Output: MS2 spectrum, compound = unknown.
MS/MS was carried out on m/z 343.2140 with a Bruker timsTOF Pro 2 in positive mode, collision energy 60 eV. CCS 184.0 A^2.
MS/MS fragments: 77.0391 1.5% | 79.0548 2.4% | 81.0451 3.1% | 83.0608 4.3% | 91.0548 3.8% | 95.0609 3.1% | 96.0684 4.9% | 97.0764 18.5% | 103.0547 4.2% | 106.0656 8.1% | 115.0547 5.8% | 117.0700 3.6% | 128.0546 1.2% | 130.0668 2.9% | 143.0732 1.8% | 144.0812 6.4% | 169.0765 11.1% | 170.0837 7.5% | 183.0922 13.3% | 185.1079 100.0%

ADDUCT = [M+H]+
FORMULA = C19H26N4O2
SMILES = Cn1ccnc1CC(NC(=O)NC1(CO)CCCC1)c1ccccc1
